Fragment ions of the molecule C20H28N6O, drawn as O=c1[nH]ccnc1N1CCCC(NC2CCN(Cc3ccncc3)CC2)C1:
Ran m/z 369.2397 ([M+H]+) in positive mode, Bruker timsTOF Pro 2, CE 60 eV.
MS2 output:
high (> 30 %): 92.0499 [C6H6N+],124.0513 [C5H6N3O+],150.0670 [C7H8N3O+],175.1238 [C11H15N2+],178.0979 [C9H12N3O+]
mid (5–30 %): 97.0408 [C4H5N2O+],106.0660 [C7H8N+],121.0770 [C7H9N2+]
CCS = 183.7
